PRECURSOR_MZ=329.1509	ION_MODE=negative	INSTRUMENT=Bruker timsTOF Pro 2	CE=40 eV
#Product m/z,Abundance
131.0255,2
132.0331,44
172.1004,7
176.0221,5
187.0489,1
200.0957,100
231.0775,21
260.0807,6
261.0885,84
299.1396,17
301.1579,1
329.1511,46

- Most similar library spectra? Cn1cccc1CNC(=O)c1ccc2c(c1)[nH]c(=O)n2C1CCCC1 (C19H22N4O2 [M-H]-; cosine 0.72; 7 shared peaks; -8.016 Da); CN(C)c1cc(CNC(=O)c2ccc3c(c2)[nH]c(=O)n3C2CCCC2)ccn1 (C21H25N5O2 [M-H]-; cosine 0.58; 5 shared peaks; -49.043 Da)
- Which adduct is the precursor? [M-H]-
- Mass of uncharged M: 330.1580
- What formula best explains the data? C18H22N2O4
- Neutral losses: CH2O (formaldehyde) to 299.1396
- Candidate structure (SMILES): CC1(COC(=O)c2ccc3c(c2)[nH]c(=O)n3C2CCCC2)COC1
- Name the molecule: (3-methyloxetan-3-yl)methyl 1-cyclopentyl-2-oxo-2,3-dihydro-1H-1,3-benzodiazole-5-carboxylate
